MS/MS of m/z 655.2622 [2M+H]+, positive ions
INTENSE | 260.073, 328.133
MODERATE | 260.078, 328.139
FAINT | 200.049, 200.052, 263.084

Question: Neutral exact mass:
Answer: 327.1282
Question: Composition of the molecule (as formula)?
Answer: C16H19F2NO4
Question: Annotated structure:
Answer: COC(=O)C(NC(=O)COC1CCCC1)c1cc(F)ccc1F
Question: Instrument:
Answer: Bruker timsTOF Pro 2
Question: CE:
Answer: 20 eV
Question: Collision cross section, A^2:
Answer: 258.4
